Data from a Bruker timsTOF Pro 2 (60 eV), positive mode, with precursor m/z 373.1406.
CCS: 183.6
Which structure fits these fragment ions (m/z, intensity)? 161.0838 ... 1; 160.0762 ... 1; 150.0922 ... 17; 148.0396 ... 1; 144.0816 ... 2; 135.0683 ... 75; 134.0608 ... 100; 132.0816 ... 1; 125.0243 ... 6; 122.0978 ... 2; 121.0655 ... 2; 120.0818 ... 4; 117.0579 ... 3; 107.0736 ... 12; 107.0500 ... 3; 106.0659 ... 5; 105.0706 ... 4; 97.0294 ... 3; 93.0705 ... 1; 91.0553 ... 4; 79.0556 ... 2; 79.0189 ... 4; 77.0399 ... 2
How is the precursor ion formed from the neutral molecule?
[M+H]+
What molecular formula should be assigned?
C19H20N2O6
SMILES:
COc1ccc(C)cc1N1CC(C(=O)NCc2ccc(C(=O)O)o2)CC1=O
